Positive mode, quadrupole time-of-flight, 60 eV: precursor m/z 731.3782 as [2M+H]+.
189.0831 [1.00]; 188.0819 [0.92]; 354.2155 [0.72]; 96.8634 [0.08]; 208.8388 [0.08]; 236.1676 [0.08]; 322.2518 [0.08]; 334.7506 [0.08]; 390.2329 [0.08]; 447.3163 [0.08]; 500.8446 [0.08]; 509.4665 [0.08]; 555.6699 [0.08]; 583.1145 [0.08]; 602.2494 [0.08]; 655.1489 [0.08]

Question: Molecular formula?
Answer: C20H23N5O2
Question: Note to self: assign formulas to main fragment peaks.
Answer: 188.0819 C10H10N3O+
Question: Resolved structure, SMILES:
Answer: Cc1cc(C)n2nc(C)c(C(=O)N3CCC(Oc4ccccn4)CC3)c2n1
Question: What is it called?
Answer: 2-[(1-{2,5,7-trimethylpyrazolo[1,5-a]pyrimidine-3-carbonyl}piperidin-4-yl)oxy]pyridine
